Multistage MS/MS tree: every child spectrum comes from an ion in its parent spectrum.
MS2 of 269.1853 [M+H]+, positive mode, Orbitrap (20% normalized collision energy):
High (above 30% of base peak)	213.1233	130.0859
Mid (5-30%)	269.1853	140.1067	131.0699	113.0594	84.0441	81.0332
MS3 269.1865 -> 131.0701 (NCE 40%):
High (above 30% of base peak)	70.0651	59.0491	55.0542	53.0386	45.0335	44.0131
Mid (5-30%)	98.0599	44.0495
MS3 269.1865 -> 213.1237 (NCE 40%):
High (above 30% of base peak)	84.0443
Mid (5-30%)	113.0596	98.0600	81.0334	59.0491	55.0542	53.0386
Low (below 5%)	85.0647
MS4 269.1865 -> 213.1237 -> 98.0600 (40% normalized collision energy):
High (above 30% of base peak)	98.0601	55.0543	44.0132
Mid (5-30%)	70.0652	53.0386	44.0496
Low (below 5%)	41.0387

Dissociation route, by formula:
C14H25N2O3+ -(C4H8)-> C10H17N2O3+ -(C5H9NO2)-> C5H8NO+
Which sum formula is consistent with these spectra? C14H24N2O3
Which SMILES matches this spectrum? COCC1(C(=O)NC2CC(=O)N(C(C)(C)C)C2)CC1
